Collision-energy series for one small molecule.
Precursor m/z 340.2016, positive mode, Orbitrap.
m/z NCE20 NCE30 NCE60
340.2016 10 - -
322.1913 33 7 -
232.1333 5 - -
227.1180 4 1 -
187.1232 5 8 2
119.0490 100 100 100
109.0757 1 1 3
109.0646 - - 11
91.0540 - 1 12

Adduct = [M+H]+
Fragments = 322.1913 C20H24N3O+, 119.0490 C8H7O+, 91.0540 C7H7+
Formula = C20H25N3O2
Smiles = Cc1ccc(C(=O)NCCCCCC(=O)Nc2ccccc2N)cc1
